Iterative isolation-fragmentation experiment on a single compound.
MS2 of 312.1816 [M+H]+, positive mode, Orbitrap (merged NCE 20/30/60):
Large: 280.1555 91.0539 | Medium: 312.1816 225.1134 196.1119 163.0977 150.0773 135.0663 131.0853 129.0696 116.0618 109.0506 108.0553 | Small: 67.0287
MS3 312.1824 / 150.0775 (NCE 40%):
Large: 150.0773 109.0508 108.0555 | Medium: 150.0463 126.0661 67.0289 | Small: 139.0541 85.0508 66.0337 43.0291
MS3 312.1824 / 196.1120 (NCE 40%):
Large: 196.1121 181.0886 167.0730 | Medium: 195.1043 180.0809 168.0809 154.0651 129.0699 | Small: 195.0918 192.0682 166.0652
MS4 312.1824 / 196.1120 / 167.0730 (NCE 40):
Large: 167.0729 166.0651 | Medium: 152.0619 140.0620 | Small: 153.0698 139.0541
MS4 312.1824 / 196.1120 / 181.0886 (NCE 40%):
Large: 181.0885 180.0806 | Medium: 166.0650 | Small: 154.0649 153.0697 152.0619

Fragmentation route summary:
C17H22N5O+, minus C11H14O gives C6H8N5+
- Suggest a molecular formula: C17H21N5O
- Deduced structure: CCC(CNc1cc(C)nc2ncnn12)(OC)c1ccccc1
